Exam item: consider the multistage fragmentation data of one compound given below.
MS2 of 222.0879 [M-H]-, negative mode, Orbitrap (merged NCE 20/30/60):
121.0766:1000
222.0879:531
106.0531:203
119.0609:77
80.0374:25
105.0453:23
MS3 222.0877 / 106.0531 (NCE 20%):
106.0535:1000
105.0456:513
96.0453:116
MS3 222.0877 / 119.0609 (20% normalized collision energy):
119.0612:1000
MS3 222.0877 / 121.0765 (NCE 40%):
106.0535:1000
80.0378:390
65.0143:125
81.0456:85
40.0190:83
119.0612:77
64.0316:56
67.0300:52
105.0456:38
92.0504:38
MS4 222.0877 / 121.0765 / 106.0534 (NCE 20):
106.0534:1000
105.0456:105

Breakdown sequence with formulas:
C10H12N3O3-, minus C4H6NO3 gives C6H6N2-
C10H12N3O3-, minus C3H5NO3 gives C7H7N2-
C10H12N3O3-, minus C3H3NO3 gives C7H9N2-, minus CH3 gives C6H6N2-
Formula	C10H13N3O3
Smiles	CN1C(=O)CC(C(=O)O)C1c1ccnn1C
